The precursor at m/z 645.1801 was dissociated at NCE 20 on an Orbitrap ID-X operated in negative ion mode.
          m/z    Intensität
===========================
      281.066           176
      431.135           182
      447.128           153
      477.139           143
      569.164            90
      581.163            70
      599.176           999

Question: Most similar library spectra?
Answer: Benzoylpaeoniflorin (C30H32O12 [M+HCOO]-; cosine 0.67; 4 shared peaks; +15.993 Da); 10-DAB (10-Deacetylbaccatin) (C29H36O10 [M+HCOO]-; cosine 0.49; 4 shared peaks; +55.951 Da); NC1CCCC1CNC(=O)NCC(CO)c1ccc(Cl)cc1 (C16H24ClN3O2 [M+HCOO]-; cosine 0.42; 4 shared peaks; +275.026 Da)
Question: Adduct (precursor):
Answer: [M+HCOO]-
Question: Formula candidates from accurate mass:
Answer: C23H29FN6O12 (-1.4 ppm), C24H45Cl2F2O4PS2 (-3.8 ppm), C30H32O13 (-4.0 ppm); 421 CHNOPSFCl formulas within 5 ppm
Question: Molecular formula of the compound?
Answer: C30H32O13
Question: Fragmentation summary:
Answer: 599.176 C30H31O13-, 477.139 C23H25O11-, 447.128 C22H23O10-, 431.135 C22H23O9-, 281.066 C13H13O7-
Question: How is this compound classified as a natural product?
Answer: Terpenoids / Monoterpenoids / Pinane monoterpenoids
Question: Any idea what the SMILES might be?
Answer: CC12CC3(O)OC(O1)C1(COC(=O)c4ccccc4)C3CC21OC1OC(COC(=O)c2ccc(O)cc2)C(O)C(O)C1O
Question: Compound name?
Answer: mudanpioside C
Question: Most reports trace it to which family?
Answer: Paeoniaceae
